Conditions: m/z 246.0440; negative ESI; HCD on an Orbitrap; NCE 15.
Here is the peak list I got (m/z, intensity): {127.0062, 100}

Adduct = [M-H]-
Candidate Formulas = C12H10ClN3O (+0.1 ppm), C6H11F2NO7 (+3.7 ppm), C8H11FN3O3P (-3.8 ppm); 11 CHNOPSFCl formulas within 5 ppm
Formula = C12H10ClN3O
Fragments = 127.0062 C5H4ClN2-
Groups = urea; benzene ring; pyridine; aryl chloride
Name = Forchlorfenuron
Smiles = O=C(Nc1ccccc1)Nc1ccnc(Cl)c1
